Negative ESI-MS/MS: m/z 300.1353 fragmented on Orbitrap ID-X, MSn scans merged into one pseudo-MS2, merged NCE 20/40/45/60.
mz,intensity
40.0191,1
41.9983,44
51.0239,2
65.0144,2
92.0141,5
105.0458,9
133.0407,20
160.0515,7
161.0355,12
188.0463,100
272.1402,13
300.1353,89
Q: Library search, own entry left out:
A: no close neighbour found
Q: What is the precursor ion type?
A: [M-H]-
Q: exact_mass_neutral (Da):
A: 301.1426
Q: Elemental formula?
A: C16H19N3O3
Q: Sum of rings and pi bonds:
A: 9
Q: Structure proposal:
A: O=C(c1cc(-c2ccoc2)n[nH]1)N1CC(C2CCOCC2)C1
